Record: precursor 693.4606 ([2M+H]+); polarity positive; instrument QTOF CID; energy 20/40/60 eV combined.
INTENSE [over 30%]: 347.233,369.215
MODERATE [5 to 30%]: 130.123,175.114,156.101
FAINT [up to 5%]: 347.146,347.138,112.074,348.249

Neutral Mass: 346.2256
Formula: C20H30N2O3
Fragments: 347.233 C20H31N2O3+, 156.101 C8H14NO2+, 130.123 C7H16NO+
Groups: methoxy, urea, benzene ring, pyrrolidine
Smiles: CCOCC1CCN(C(=O)NCC2CCCc3cc(OC)ccc32)C1
